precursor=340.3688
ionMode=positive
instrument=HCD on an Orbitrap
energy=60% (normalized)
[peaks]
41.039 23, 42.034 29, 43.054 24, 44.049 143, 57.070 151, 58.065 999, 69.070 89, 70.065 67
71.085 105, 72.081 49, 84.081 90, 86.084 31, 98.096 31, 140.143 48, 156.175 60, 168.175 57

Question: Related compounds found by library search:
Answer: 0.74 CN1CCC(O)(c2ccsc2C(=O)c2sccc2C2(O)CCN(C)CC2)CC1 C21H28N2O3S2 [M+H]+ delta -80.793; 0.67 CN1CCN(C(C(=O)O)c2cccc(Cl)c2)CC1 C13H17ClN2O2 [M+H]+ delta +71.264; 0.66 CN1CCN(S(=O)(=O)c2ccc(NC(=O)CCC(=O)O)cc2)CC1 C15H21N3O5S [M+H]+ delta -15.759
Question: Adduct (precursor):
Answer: [M+H]+
Question: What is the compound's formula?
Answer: C21H45N3
Question: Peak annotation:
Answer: 156.175 C10H22N+; 84.081 C5H10N+; 71.085 C5H11+; 70.065 C4H8N+; 69.070 C5H9+; 58.065 C3H8N+; 57.070 C4H9+; 44.049 C2H6N+
Question: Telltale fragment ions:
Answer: 57.070 = butyl cation
Question: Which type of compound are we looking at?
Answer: Organoheterocyclic compounds > Diazinanes
Question: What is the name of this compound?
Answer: hexetidine
Question: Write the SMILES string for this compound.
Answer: CCCCC(CC)CN1CN(CC(CC)CCCC)CC(C)(N)C1
